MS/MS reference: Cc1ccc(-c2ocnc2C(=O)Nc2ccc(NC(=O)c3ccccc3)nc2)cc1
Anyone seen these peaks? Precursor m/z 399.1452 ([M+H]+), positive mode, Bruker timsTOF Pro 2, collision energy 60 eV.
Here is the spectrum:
- dominant (above 30% of base peak): 105.0346 [C7H5O+]; 77.0397 [C6H5+]; 130.0661 [C9H8N+]; 103.0553; 249.0905; 119.0500
- intermediate (5-30%): 186.0309 [C9H4N3O2+]; 235.0752; 250.0978 [C15H12N3O+]; 207.0812; 223.0872; 158.0608 [C10H8NO+]; 195.0928; 278.0935 [C16H12N3O2+]; 172.0767; 206.0767
